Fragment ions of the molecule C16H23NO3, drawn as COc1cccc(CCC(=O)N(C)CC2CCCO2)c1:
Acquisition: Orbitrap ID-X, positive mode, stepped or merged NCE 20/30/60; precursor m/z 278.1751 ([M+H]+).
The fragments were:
43.0177, 4.6 "C2H3O+"; 57.0696, 4.2 "C4H9+"; 67.0539, 8.9 "C5H7+"; 70.0648, 7.2 "C4H8N+"; 79.0539, 4.6 "C6H7+"
85.0644, 13.3 "C5H9O+"; 91.0539, 4.9 "C7H7+"; 98.0961, 6.3 "C6H12N+"; 103.0538, 3.9 "C8H7+"; 105.0695, 14.7 "C8H9+"
116.1067, 100.0 "C6H14NO+"; 121.0644, 21.8 "C8H9O+"; 135.0801, 19.7 "C9H11O+"; 163.0751, 4.1 "C10H11O2+"; 278.1753, 54.6 "C16H24NO3+"
